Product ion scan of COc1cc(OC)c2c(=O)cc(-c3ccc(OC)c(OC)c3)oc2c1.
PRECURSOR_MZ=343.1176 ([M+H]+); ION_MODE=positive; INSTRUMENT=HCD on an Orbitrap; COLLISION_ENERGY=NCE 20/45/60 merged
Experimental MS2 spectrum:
343.1178;100
328.0950;4
327.0868;31
312.0636;10
299.0921;18
298.0844;4
285.0765;8
284.0687;7
283.0609;7
282.0896;5
270.0894;8
267.0658;3
255.0657;4
227.0709;3
167.0342;25
162.0679;3
